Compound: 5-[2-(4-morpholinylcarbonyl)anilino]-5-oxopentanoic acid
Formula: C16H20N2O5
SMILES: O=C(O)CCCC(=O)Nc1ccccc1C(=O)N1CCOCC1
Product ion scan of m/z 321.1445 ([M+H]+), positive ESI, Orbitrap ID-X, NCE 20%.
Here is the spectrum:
LOW [≤ 5 %] at m/z 163.0386, 289.1154.
HIGH [> 30 %] at m/z 88.0754 [C4H10NO+], 216.0656 [C12H10NO3+], 234.0761 [C12H12NO4+].
